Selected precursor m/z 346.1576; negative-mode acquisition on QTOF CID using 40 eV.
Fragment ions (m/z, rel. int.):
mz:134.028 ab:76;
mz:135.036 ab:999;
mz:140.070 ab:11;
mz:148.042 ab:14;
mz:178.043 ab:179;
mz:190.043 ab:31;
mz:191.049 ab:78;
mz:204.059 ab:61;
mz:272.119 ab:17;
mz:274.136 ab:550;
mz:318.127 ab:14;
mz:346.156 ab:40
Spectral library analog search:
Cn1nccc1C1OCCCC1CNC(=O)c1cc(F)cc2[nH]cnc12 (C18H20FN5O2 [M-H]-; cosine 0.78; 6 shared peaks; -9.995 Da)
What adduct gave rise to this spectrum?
[M-H]-
Formula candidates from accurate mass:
C18H22FN3O3 (+1.0 ppm), C10H26FN5O5S (+2.9 ppm), C13H26ClN7S (-2.9 ppm), C9H27FN7O2PS (-5.7 ppm), C13H20F3N7O (-9.4 ppm); 48 CHNOPSFCl formulas within 10 ppm
Chemical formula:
C18H22FN3O3
Which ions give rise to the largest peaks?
274.136 C15H17FN3O-; 204.059 C10H7FN3O-; 190.043 C9H5FN3O-; 178.043 C8H5FN3O-; 135.036 C7H4FN2-
Annotation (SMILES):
CCOC(=O)C1(C(C)C)CCN(C(=O)c2cc(F)cc3[nH]cnc23)C1
